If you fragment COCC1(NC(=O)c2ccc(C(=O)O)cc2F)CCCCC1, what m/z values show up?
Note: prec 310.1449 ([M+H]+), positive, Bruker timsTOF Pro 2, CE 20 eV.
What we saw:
big peaks: 184.0412, 127.1126, 95.0863. mid-size peaks: 310.1447, 278.1191. small peaks: 97.1019.
CCS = 169.7
